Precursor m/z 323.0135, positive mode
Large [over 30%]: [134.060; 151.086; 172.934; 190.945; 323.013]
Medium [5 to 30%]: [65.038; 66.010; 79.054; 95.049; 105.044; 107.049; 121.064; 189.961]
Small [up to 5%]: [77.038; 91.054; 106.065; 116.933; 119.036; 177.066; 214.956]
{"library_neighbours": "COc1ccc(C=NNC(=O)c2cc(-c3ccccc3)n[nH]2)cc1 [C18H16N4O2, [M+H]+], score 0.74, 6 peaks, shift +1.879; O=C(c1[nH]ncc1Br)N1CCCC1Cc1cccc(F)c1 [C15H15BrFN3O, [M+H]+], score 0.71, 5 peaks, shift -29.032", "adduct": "[M+H]+", "neutral_mass": "322.0065", "formula": "C12H11BrN4O2", "fragments": "172.934 C4H2BrN2O+; 151.086 C8H11N2O+; 134.060 C8H8NO+", "diagnostic_ions": "77.038 = phenyl", "smiles": "COc1ccccc1C=NNC(=O)c1[nH]ncc1Br", "instrument": "Orbitrap ID-X", "collision_energy": "stepped or merged NCE 20/30/60"}
